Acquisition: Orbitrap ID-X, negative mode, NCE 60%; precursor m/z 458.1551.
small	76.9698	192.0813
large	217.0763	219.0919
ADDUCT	[M-H]-
CANDIDATE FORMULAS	C26H25N3O3S (+1.6 ppm), C16H23F2N9O3S (+2.4 ppm), C15H26Cl2F3N9 (-3.6 ppm), C12H27F5N7O2PS (+4.1 ppm), C21H25F4N3O2S (+4.4 ppm); 120 CHNOPSFCl formulas within 5 ppm
FORMULA	C26H25N3O3S
CLASS	Phenylquinolines
NAME	Pavinetant
SMILES	CCC(NC(=O)c1c(NS(C)(=O)=O)c(-c2ccccc2)nc2ccccc12)c1ccccc1
